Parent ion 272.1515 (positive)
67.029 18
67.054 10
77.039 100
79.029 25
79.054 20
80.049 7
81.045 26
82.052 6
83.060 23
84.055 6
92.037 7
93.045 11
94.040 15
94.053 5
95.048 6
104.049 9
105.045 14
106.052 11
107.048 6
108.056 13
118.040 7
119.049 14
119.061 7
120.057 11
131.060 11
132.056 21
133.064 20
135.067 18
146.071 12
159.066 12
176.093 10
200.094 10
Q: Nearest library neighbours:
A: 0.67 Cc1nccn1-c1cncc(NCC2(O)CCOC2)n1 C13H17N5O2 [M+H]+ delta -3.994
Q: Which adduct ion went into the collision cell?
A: [M+H]+
Q: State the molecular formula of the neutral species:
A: C14H17N5O
Q: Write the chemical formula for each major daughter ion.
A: 105.045 C6H5N2+, 94.040 C4H4N3+, 83.060 C4H7N2+, 81.045 C4H5N2+, 79.054 C6H7+, 79.029 C4H3N2+, 77.039 C6H5+, 67.029 C3H3N2+
Q: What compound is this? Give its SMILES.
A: Cc1ccn(-c2ccc(NCC3C4COCC34)nn2)n1
Q: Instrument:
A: Bruker timsTOF Pro 2
Q: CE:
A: 60 eV
Q: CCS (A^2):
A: 168.7
